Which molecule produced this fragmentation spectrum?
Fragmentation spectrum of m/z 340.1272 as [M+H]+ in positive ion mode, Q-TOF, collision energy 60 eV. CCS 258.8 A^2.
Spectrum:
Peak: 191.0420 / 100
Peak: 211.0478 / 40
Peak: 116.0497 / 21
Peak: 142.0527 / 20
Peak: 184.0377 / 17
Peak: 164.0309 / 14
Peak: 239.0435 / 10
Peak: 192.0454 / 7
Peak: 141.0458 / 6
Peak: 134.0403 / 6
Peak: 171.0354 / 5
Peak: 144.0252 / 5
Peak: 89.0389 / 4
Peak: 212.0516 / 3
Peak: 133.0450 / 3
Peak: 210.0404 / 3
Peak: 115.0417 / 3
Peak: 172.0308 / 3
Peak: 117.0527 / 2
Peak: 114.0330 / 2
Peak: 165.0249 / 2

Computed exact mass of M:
339.1195
The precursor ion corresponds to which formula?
C16H17F3N3O2+
Which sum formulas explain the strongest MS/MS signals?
211.0478 C10H6F3N2+, 191.0420 C10H5F2N2+, 116.0497 C8H6N+
Give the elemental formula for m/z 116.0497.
C8H6N+
Neutral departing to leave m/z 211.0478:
C6H11NO2
Suggest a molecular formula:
C16H16F3N3O2
Ring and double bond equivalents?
9
Substructure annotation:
amide; benzene ring; pyrazole; trifluoromethyl
Elucidated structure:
O=C(NC1CCOCC1)c1ccc(-n2ccc(C(F)(F)F)n2)cc1
